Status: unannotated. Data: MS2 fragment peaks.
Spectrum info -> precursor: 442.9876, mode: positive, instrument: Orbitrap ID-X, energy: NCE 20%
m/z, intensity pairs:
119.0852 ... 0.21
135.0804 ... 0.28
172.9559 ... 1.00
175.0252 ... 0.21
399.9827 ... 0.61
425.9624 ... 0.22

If [M+H]+ is correct, the neutral compound is 442.9876 - 1.0073 = 441.9803 Da.
Mass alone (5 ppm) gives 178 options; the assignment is C17H12Cl2N2O6S, error +2.3 ppm, RDBE 12.
Diagnostic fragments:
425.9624 C17H10Cl2NO6S+, loss of ammonia (H3N)
399.9827 C16H12Cl2NO5S+, loss of isocyanic acid (CHNO)
172.9559 C7H3Cl2O+, loss of C10H10N2O5S
Result: Lirimilast | C17H12Cl2N2O6S | CS(=O)(=O)Oc1ccc2c(NC(N)=O)c(C(=O)c3ccc(Cl)cc3Cl)oc2c1
